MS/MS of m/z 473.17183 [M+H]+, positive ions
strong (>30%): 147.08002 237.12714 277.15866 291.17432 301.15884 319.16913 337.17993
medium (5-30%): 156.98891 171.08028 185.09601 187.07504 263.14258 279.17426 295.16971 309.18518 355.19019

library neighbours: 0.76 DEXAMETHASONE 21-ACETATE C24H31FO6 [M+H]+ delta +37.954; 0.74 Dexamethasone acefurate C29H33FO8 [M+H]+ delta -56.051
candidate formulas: C17H31ClFN4O6P (-1.7 ppm), C19H29ClN6O4S (-3.0 ppm), C22H30FO8P (-3.6 ppm), C20H33Cl2F2N2O2P (+4.4 ppm); 160 CHNOPSFCl formulas within 5 ppm
formula: C22H30FO8P
precursor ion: C22H31FO8P+
fragments: 337.17993 C22H25O3+, 319.16913 C22H23O2+, 309.18518 C21H25O2+, 295.16971 C20H23O2+, 279.17426 C20H23O+, 277.15866 C20H21O+, 237.12714 C17H17O+, 147.08002 C10H11O+
rdbe: 8
class: Lipids and lipid-like molecules > Steroids and steroid derivatives > Pregnane steroids
groups: ketone; alcohol; phosphate; steroid-type tetracycle
smiles: CC1CC2C3CCC4=CC(=O)C=CC4(C)C3(F)C(O)CC2(C)C1(O)C(=O)COP(=O)(O)O
instrument: Orbitrap ID-X
collision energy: NCE 20
